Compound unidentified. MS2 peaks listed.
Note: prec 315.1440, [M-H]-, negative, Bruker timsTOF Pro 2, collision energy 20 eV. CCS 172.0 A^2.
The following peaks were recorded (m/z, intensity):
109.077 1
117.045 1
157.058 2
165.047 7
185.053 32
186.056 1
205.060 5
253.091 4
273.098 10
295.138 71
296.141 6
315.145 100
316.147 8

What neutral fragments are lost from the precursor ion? FH (hydrogen fluoride) to 295.138, C3H6 (propene) to 273.098
What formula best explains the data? C14H19F3N4O
Top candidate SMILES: CC(C)n1nccc1C(=O)NCC12CNCC1(C(F)(F)F)C2
